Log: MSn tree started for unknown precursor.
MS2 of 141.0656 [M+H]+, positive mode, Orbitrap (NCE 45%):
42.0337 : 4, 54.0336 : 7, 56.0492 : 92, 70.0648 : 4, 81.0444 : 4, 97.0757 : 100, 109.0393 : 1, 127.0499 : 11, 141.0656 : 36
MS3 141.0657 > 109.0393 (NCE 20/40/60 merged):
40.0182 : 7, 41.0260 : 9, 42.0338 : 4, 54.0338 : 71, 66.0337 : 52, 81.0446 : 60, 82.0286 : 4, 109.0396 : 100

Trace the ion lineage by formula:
C6H9N2O2+ -(CH4O)-> C5H5N2O+
formula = C6H8N2O2
smiles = Cc1ncc(C(=O)O)n1C
